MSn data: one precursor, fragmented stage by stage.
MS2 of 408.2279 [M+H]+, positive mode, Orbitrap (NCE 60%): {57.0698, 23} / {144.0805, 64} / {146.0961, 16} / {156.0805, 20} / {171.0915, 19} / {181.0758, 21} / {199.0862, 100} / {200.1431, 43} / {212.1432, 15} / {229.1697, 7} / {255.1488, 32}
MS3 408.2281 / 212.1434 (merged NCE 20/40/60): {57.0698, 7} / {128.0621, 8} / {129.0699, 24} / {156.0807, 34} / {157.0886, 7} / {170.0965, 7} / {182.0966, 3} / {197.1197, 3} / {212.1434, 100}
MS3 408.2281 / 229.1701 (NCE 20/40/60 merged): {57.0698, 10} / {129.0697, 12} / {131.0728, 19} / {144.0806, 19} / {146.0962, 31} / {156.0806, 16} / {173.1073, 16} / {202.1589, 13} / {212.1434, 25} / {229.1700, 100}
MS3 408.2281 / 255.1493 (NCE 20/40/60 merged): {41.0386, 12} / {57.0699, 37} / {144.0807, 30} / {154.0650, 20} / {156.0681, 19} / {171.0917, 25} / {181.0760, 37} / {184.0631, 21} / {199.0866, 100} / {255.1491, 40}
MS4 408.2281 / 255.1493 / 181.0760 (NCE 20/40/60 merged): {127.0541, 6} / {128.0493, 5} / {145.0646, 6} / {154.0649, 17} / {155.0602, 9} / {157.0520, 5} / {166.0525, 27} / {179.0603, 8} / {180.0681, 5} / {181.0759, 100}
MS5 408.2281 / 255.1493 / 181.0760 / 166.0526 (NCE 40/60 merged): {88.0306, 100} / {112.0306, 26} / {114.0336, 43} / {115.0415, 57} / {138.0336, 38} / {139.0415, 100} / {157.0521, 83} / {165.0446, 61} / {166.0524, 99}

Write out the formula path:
C24H30N3O3+, minus C9H12N2O3 gives C15H18N+
C24H30N3O3+, minus C9H9NO3 gives C15H21N2+
C24H30N3O3+, minus C8H11NO2 gives C16H19N2O+, minus C4H10O gives C12H9N2+, minus CH3 gives C11H6N2+
- Formula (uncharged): C24H29N3O3
- Annotation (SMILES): C1CN(C(=O)Nc2cc(OC)ccc2OC)Cc2cccc3c2c1cn3CC(C)C
